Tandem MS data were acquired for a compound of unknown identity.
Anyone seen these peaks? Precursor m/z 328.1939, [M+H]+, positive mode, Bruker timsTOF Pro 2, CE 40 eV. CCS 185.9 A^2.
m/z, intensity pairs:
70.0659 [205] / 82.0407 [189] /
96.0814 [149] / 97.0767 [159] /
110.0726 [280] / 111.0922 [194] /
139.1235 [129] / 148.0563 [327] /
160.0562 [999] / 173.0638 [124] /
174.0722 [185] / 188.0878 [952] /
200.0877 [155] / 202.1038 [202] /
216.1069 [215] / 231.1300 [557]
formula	C18H22FN5
smiles	CCn1nncc1CN1CCC(c2c[nH]c3ccc(F)cc23)CC1
